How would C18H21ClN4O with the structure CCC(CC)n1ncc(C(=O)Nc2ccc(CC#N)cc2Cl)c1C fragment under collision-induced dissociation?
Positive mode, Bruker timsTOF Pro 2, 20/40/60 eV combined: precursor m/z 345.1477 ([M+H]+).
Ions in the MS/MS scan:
mz,intensity
275.0705,999
140.0269,407
109.0405,371
345.1485,325
165.0214,48
217.0171,41
83.0614,34
248.0596,32
138.0111,23
127.0189,21
